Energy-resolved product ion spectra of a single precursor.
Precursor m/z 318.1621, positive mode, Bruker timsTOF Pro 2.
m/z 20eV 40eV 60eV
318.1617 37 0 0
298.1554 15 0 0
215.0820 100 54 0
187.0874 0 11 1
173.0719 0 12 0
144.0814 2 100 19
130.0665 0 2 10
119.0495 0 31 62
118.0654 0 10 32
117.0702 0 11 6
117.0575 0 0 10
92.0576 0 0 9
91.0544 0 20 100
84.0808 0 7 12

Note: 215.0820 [C12H11N2O2+] is the top peak at low CE, replaced by 91.0544 [C7H7+] once the energy is high.
Q: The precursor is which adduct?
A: [M+H]+
Q: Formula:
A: C17H20FN3O2
Q: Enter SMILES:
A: Cc1ccc(-c2nnc(CCC(=O)N3CCC(C)(F)C3)o2)cc1
